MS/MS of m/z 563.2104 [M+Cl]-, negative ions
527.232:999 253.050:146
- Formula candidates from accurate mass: C27H36N4O5S (+0.7 ppm), C26H34FN6O3P (-0.8 ppm), C25H38FN2O7P (+1.8 ppm), C24H35ClF2N6O3 (-3.3 ppm); 166 CHNOPSFCl formulas within 5 ppm
- Candidate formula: C27H36N4O5S
- Identify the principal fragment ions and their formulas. 527.232 C27H35N4O5S-
- Classification: Indoles and derivatives / Indolecarboxylic acids and derivatives
- In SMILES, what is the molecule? CCS(=O)(=O)N1CCC(C(C)n2c(C)c(C(=O)NCc3c(OC)cc(C)[nH]c3=O)c3ccccc32)CC1
- Instrument: Orbitrap ID-X
- CE: NCE 15
